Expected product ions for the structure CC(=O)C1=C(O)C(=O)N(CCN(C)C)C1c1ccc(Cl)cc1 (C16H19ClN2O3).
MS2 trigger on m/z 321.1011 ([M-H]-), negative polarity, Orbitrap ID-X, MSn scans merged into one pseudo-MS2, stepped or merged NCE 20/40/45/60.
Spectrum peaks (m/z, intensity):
{"masses": [41.0031,41.9984,44.9980,118.9664,137.0163,146.9602,151.0314,164.0029,165.0110,179.0264,207.0215,233.9959,306.0774,321.1008], "heights": [8,4,3,6,9,4,4,15,26,26,37,7,24,100], "assignment": ["C2HO-","CNO-","","","C8H6Cl-","","C9H8Cl-","C9H5ClO-","C9H6ClO-","C10H8ClO-","C11H8ClO2-","C11H5ClNO3-","C15H15ClN2O3-","C16H18ClN2O3-"]}
